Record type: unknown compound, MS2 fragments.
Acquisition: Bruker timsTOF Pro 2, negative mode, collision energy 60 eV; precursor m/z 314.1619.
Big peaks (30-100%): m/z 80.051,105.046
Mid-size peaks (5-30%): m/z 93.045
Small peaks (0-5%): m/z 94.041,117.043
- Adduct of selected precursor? [M-H]-
- Formula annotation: C16H21N5O2
- Substructures: amide, methoxy, aniline nitrogen, pyrrolidine, pyrimidine
- Enter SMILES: c1cc(N2CC(OC)CC2CNC(=O)c2cc[nH]c2C)ncn1
